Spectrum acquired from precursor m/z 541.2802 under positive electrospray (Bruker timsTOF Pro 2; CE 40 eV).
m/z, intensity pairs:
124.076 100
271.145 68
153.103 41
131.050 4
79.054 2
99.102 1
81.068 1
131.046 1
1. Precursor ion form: [2M+H]+
2. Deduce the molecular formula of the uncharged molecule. C16H18N2O2
3. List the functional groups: urea; benzene ring; piperidine; pyrrolidine; furan
4. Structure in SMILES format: N1(C(=O)NCc2coc3ccccc23)CC2CCC1C2
5. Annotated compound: N-[(1-benzofuran-3-yl)methyl]-2-azabicyclo[2.2.1]heptane-2-carboxamide
